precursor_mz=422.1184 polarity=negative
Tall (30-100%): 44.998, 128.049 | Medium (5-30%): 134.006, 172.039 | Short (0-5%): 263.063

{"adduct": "[M+HCOO]-", "candidate_formulas": "C15H18F3N3O5 (+0.9 ppm), C21H19N3O2S (+1.1 ppm), C10H22ClF2N7O2S (-2.7 ppm); 58 CHNOPSFCl formulas within 5 ppm", "formula": "C21H19N3O2S", "smiles": "CC(C)NC(=O)Cn1cc(C(=O)c2cc3cccnc3s2)c2ccccc21", "instrument": "Orbitrap ID-X", "collision_energy": "NCE 60%"}
